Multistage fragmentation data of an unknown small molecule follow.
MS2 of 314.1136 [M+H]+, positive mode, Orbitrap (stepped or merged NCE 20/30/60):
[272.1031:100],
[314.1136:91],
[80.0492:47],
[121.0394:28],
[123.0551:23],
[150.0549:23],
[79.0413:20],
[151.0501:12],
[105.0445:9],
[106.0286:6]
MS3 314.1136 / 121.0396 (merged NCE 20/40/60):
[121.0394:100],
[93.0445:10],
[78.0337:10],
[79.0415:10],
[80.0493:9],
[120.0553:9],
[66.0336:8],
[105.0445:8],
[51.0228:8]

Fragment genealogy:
C16H16N3O4+, minus C10H11NO3 gives C6H5N2O+
formula	C16H15N3O4
smiles	COc1cc(C=NNC(=O)c2ccncc2)ccc1OC(C)=O
